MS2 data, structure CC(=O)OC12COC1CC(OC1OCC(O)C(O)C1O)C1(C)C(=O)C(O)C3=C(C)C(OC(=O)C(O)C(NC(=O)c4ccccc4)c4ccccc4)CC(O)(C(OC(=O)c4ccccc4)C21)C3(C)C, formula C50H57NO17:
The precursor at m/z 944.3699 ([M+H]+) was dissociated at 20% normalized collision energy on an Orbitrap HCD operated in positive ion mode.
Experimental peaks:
#1 105.0331 27% "C7H5O+"
#2 122.0596 52% "C7H8NO+"
#3 240.1019 11% "C15H14NO2+"
#4 281.1539 4%
#5 286.1077 100% "C16H16NO4+"
#6 309.1487 5%
#7 327.1592 8%
#8 345.1702 3%
